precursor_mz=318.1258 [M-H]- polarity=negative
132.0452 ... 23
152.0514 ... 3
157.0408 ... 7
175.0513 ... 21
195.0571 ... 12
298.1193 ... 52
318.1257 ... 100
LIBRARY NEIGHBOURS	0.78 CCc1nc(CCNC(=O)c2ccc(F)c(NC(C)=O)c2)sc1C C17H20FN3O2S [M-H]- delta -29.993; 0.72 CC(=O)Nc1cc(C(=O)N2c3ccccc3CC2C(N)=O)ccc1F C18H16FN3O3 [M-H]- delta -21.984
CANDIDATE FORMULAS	C16H18FN3O3 (-0.4 ppm), C11H22ClN7S (-4.8 ppm), C8H23ClFN7OS (-8.3 ppm); 43 CHNOPSFCl formulas within 10 ppm
FORMULA	C16H18FN3O3
PRECURSOR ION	C16H17FN3O3-
SMILES	c1cc(NC(C)=O)c(F)cc1C(=O)NC1CC(=O)N(C2CC2)C1
INSTRUMENT	Bruker timsTOF Pro 2
COLLISION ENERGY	stepped 20/40/60 eV
CCS	183.7
